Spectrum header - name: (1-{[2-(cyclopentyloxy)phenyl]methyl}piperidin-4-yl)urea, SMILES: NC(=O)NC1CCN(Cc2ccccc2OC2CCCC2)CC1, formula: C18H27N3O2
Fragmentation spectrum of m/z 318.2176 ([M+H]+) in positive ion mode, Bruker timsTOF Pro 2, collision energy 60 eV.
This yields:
77.039 ... 46.3
79.055 ... 25.4
107.050 ... 100.0
